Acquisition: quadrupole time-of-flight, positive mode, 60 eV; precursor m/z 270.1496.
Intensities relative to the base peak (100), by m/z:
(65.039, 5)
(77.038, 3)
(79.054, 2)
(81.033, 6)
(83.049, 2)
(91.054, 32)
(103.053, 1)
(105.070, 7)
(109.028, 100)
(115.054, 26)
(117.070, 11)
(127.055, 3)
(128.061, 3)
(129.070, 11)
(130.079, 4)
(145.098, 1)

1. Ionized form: [M+H-H2O]+
2. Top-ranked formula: C17H21NO3
3. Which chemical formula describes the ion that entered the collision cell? C17H20NO2+
4. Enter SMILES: Cc1ccoc1C(=O)NCC(C)(CO)Cc1ccccc1
